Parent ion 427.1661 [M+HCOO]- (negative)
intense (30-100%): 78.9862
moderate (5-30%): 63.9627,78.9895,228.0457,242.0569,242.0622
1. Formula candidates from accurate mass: C17H26N4O4S (+1.1 ppm), C12H24F2N8O2S (-8.4 ppm), C21H28ClFO3 (-8.4 ppm), C11H24FN8O4P (+9.6 ppm); 89 CHNOPSFCl formulas within 10 ppm
2. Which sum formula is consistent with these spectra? C17H26N4O4S
3. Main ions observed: 78.9862 CH3O2S-, 63.9627 O2S-
4. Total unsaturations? 7
5. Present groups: amide; sulfonamide; pyrimidine
6. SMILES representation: CC1CCC(NC(=O)Cn2cnc3c(c2=O)CCN(S(C)(=O)=O)C3)CC1
7. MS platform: Bruker timsTOF Pro 2
8. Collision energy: 40 eV
9. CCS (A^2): 202.6
